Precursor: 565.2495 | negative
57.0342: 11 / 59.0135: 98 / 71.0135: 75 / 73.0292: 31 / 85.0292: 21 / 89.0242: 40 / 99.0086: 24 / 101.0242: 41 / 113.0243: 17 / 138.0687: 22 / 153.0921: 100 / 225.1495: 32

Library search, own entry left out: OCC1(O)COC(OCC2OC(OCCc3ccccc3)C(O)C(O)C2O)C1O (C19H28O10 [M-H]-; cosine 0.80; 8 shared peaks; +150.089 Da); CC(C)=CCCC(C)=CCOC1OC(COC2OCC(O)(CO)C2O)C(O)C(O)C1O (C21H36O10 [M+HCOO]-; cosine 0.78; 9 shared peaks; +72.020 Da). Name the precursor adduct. [M+HCOO]-. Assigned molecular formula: C24H40O12. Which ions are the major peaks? 153.0921 C9H13O2-, 71.0135 C3H3O2-, 59.0135 C2H3O2-. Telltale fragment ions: 113.0243 = hexuronic-acid or hexose ring fragment, 59.0135 = acetate or sugar cross-ring ion. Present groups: ketone; alcohol; glycoside. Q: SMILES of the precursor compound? CC(C=CC1(O)C(C)CC(=O)CC1(C)C)OC1OC(COC2OCC(O)C(O)C2O)C(O)C(O)C1O. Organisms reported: Alangium platanifolium. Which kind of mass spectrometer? Orbitrap ID-X. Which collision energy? 60% (normalized).
